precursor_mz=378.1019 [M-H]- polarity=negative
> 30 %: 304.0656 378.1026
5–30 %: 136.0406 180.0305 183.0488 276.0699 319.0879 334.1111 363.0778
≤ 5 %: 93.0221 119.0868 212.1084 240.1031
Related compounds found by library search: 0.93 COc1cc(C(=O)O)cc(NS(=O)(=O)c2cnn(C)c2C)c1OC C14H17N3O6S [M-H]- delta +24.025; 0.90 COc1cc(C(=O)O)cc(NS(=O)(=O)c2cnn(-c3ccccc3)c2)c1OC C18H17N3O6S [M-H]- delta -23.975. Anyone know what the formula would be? C18H21NO6S. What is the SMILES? COc1cc(C(=O)O)cc(NS(=O)(=O)c2ccc(C(C)C)cc2)c1OC. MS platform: Bruker timsTOF Pro 2. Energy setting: 20/40/60 eV combined. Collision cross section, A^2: 190.1.
